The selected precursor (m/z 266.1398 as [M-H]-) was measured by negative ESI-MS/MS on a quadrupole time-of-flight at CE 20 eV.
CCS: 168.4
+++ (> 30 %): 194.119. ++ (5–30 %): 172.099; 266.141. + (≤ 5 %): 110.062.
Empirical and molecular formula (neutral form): C14H21NO4
Compound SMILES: C1C=CCC1C(=O)N(CCC(=O)O)CC1CCCO1
